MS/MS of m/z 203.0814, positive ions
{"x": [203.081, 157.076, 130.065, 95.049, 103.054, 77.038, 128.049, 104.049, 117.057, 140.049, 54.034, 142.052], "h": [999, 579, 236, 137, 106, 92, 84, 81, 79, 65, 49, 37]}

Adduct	[M+H]+
Candidate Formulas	C11H10N2O2 (-0.5 ppm), C8H14ClF3 (+2.5 ppm), C6H11ClN6 (+3.7 ppm)
Formula	C11H10N2O2
Precursor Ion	C11H11N2O2+
Neutral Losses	CH2O2 (formic acid (or H2O + CO)) to 157.076
Groups	carboxylic acid, benzene ring, pyrazole
Smiles	O=C(O)Cc1cnn(-c2ccccc2)c1
Instrument	Orbitrap ID-X
Collision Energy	NCE 20/45/60 merged
